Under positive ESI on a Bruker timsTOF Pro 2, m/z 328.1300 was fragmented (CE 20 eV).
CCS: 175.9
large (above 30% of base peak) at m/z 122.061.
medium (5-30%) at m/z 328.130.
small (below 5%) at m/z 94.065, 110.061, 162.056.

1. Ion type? [M+H]+
2. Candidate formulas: C17H17N3O4 (+2.5 ppm), C9H21N5O6S (+4.5 ppm), C12H23FNO6P (-6.0 ppm), C13H23ClFNO5 (-6.6 ppm), C11H22ClN3O6 (+9.2 ppm); 51 CHNOPSFCl formulas within 10 ppm
3. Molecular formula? C17H17N3O4
4. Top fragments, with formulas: 122.061 C7H8NO+
5. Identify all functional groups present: amide, methoxy, benzene ring, pyridine
6. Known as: N-[(6-methoxypyridin-3-yl)methyl]-2-(2-oxo-2,3-dihydro-1,3-benzoxazol-3-yl)propanamide
7. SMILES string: COc1ccc(CNC(=O)C(C)n2c(=O)oc3ccccc32)cn1
